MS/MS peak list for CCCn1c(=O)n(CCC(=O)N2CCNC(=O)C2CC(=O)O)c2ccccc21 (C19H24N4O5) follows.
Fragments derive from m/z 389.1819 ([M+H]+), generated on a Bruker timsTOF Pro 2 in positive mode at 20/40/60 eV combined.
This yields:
strong (>30%): 189.1031 231.1134
medium (5-30%): 119.0601 147.0561 177.1031 195.0775 371.1728 389.1828
CCS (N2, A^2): 192.1
